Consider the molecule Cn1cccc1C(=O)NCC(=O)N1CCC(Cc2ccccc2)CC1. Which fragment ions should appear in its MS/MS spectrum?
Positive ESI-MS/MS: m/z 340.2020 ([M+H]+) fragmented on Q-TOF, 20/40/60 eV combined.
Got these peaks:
80.0501/6 "C5H6N+"
91.0547/9 "C7H7+"
108.0449/76 "C6H6NO+"
117.0703/4 "C9H9+"
137.0713/4 "C7H9N2O+"
165.0661/12 "C8H9N2O2+"
176.1439/100 "C12H18N+"
259.1445/13 "C15H19N2O2+"
